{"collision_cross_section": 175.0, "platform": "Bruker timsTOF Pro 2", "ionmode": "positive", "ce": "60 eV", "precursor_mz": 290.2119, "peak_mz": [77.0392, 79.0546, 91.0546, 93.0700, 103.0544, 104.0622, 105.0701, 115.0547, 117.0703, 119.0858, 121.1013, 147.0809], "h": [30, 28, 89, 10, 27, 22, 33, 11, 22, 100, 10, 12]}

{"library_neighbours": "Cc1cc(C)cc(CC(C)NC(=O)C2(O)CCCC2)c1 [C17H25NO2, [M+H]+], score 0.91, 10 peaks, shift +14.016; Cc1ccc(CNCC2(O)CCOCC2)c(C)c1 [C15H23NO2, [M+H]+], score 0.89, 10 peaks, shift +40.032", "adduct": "[M+H]+", "candidate_formulas": "C18H27NO2 (+1.5 ppm), C15H28FNO3 (-2.4 ppm), C11H24FN7O (+6.9 ppm); 6 CHNOPSFCl formulas within 10 ppm", "formula": "C18H27NO2", "fragments": "119.0858 C9H11+; 105.0701 C8H9+; 91.0546 C7H7+", "smiles": "C(NC(=O)c1c(C)cc(C)cc1C)C1CCCC(CO)C1"}
